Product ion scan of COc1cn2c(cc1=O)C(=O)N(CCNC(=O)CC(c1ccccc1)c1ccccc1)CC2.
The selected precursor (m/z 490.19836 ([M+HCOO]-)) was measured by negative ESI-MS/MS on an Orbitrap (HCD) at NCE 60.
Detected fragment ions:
• 236.10319: 0.205 C11H14N3O3-
• 221.07979: 0.831
• 193.06113: 0.514 C9H9N2O3-
• 179.04552: 0.170 C8H7N2O3-
• 178.03757: 1.000 C8H6N2O3-
• 177.02991: 0.128 C8H5N2O3-
• 124.03976: 0.277 C6H6NO2-
• 109.01643: 0.113 C5H3NO2-
• 44.99770: 0.574
